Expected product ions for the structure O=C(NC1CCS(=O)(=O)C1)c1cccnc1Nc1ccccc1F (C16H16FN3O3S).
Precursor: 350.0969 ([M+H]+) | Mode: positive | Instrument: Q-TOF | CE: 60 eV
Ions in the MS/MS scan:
m/z (Th)  rel. int.  Annotation
78.0339  18  C5H4N+
95.0293  6  C6H4F+
133.0450  5
140.0498  42
160.0559  3
166.0527  9
167.0608  68  C11H7N2+
168.0447  4
186.0589  16
187.0663  15  C11H8FN2+
188.0509  4
194.0713  4  C12H8N3+
195.0557  18  C12H7N2O+
214.0537  7
214.0776  5  C12H9FN3+
215.0620  100  C12H8FN2O+
CCS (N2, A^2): 183.8
